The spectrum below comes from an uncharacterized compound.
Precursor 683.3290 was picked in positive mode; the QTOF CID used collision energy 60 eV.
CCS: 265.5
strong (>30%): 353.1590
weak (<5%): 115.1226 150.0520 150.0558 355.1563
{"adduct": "[2M+Na]+", "neutral_mass": "330.1692", "precursor_ion": "C34H44N8NaO6+", "fragments": "353.1590 C17H22N4NaO3+", "formula": "C17H22N4O3", "groups": "amide, alcohol, methoxy, pyridine, pyrrolidine, pyrazole", "smiles": "COc1cc(C)cnc1C(=O)N1CC(CO)C(c2cnn(C)c2)C1"}
